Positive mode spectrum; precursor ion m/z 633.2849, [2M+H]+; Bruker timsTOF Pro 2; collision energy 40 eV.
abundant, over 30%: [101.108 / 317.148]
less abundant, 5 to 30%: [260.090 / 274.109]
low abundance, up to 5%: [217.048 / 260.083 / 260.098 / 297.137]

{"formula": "C15H19F3N2O2", "precursor_ion": "C30H39F6N4O4+", "fragments": "101.108 C5H13N2+", "smiles": "CC1CNCCN1C(=O)CCc1ccccc1OC(F)(F)F"}
